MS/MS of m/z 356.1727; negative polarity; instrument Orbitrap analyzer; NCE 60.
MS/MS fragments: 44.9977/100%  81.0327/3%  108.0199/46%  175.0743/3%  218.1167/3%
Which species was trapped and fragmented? [M+HCOO]-
Which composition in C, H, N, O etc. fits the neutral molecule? C17H21N5O
2D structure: N(C(=O)C1CC2CC(N)C2C1)c1cnn(Cc2cccnc2)c1
